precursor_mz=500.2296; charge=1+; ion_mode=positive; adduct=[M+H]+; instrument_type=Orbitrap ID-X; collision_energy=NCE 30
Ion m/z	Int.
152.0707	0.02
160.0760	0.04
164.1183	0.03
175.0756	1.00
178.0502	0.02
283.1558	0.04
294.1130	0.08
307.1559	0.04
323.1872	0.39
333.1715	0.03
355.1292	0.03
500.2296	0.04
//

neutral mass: 499.2220
candidate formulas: C19H31FN9O4P (+0.5 ppm), C28H29N5O4 (+0.7 ppm), C23H32F3N5O2S (-1.1 ppm), C19H35ClF5N3O4 (-2.6 ppm); 116 CHNOPSFCl formulas within 5 ppm
formula: C28H29N5O4
fragments: 333.1715 C20H21N4O+, 323.1872 C19H23N4O+, 307.1559 C18H19N4O+, 294.1130 C18H16NO3+, 283.1558 C16H19N4O+, 175.0756 C11H11O2+, 164.1183 C9H14N3+, 160.0760 C10H10NO+
class: Organoheterocyclic compounds > Diazinanes > Piperazines
smiles: O(C)c1cccc2c1OC1(C)CC2NC(=O)N1c1cccc(C(=O)N2CCN(c3ccccn3)CC2)c1
